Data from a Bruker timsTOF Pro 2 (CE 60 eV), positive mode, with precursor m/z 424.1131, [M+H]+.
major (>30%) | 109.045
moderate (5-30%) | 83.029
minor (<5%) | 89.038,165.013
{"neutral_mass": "423.1053", "precursor_ion": "C22H19FN3O3S+", "fragments": "109.045 C7H6F+", "diagnostic_ions": "109.045 = fluorobenzyl", "formula": "C22H18FN3O3S", "rdbe": "15", "groups": "carboxylic acid; amide; benzene ring; thiophene; pyrazole; aryl fluoride", "smiles": "Cc1nn(Cc2ccc(F)cc2)c2sc(C(=O)NC(C(=O)O)c3ccccc3)cc12"}
